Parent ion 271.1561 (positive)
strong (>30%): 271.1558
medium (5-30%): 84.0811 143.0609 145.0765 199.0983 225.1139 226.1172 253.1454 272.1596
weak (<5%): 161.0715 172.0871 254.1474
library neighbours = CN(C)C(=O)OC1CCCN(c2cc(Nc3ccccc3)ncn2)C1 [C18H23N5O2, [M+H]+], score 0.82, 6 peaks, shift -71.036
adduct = [M+H]+
neutral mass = 270.1481
formula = C15H18N4O
rdbe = 9
groups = alcohol, aniline nitrogen, benzene ring, piperidine, pyrimidine
smiles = OC1CCCN(c2cc(Nc3ccccc3)ncn2)C1
name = (3R)-1-[6-(phenylamino)pyrimidin-4-yl]piperidin-3-ol
instrument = Bruker timsTOF Pro 2
collision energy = 40 eV
ccs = 165.9
